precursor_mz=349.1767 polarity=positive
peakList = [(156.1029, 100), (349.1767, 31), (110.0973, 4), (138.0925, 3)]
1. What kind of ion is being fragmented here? [M+H]+
2. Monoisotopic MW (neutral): 348.1685
3. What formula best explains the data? C18H24N2O5
4. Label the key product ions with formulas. 156.1029 C8H14NO2+, 138.0925 C8H12NO+, 110.0973 C7H12N+
5. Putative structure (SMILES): CC(C(=O)Nc1ccc2c(c1)OCCCO2)N1CCC(C(=O)O)CC1
6. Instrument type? Bruker timsTOF Pro 2
7. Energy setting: 20/40/60 eV combined
8. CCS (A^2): 192.2
